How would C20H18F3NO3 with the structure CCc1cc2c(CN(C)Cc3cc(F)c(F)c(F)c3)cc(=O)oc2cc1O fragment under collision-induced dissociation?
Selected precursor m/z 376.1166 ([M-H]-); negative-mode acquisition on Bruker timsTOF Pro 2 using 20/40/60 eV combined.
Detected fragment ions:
INTENSE [> 30 %]: [203.072 [C12H11O3-],376.117 [C20H17F3NO3-]]
MODERATE [5–30 %]: [145.030 [C9H5O2-],160.053 [C10H8O2-],174.068 [C11H10O2-],188.048,202.064]
Ion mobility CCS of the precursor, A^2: 188.6
